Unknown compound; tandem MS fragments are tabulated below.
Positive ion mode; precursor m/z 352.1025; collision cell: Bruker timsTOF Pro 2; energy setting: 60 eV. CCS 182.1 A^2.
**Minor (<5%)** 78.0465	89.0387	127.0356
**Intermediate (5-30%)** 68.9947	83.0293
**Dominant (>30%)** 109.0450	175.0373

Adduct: [M+H]+
Formula: C15H12F3N5O2
Smiles: Cn1nnc2c(C(=O)NCc3ccc(OC(F)(F)F)cc3)ccnc21
